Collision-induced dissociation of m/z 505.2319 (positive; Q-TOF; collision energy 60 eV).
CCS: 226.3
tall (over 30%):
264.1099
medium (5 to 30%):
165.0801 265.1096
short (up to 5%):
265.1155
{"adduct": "[2M+Na]+", "neutral_mass": "241.1215", "formula": "C14H15N3O", "rdbe": "9"}
